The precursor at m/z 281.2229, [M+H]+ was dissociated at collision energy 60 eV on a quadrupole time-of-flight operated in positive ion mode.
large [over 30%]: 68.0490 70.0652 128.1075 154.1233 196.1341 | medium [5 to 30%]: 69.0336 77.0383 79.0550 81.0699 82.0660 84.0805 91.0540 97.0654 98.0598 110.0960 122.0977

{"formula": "C16H28N2O2", "smiles": "N1(CC(C)C)CCC(C(=O)N2CCC3(CCOC3)C2)C1"}
